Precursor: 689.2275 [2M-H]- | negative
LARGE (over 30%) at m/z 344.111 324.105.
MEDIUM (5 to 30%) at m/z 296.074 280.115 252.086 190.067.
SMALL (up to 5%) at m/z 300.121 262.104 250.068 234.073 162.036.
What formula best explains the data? C19H17F2NO3. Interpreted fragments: 190.067 C11H9FNO-. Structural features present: carboxylic acid, amide, benzene ring, aryl fluoride. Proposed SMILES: Cc1ccc(C(=O)O)cc1NC(=O)C1(c2ccc(F)cc2F)CCC1. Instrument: Bruker timsTOF Pro 2. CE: stepped 20/40/60 eV. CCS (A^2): 247.9.
